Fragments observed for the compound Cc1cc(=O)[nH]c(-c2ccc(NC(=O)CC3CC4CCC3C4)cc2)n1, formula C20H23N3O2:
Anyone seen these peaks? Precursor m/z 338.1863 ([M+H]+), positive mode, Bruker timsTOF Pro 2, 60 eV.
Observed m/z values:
strong (>30%): 119.0611
medium (5-30%): 84.0452 [C4H6NO+] 92.0503 [C6H6N+] 95.0865 [C7H11+] 202.0983 [C11H12N3O+]
weak (<5%): 109.1022 [C8H13+] 120.0451 [C7H6NO+]
CCS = 195.1
